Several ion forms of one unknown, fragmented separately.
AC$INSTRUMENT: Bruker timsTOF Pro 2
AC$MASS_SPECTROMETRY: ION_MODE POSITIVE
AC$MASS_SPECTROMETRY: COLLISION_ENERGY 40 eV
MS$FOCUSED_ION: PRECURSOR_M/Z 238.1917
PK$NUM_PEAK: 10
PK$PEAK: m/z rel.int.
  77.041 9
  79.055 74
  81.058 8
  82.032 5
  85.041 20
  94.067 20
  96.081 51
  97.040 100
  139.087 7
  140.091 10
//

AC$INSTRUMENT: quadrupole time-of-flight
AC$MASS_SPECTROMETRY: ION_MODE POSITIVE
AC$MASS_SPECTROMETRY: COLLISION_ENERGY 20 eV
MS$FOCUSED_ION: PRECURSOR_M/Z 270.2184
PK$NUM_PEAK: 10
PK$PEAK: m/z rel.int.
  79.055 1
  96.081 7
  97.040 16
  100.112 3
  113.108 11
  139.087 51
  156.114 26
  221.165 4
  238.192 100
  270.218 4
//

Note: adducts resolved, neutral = 269.2106 from 238.1917 as [M+H-CH3OH]+; 269.2111 from 270.2184 as [M+H]+.
Formula: C14H27N3O2
Fragments: from the [M+H]+ precursor, 238.192 C13H24N3O+, 156.114 C7H14N3O+, 139.087 C7H11N2O+, 113.108 C6H13N2+, 97.040 C4H5N2O+
Smiles: CCC(CC)(CNC(=O)N1CC2CCC2(N)C1)OC
Name: rac-(1R,5S)-1-amino-N-(2-ethyl-2-methoxybutyl)-3-azabicyclo[3.2.0]heptane-3-carboxamide
